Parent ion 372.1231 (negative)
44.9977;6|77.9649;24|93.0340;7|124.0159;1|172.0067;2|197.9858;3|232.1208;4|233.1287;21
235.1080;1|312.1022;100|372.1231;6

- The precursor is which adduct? [M+HCOO]-
- Neutral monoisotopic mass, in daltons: 327.1253
- Which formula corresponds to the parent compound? C14H21N3O4S
- Canonical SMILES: COc1ccc(S(N)(=O)=O)cc1C(=O)NC1CCN(C)CC1
- MS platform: Orbitrap ID-X
- Collision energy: merged NCE 15/20/60
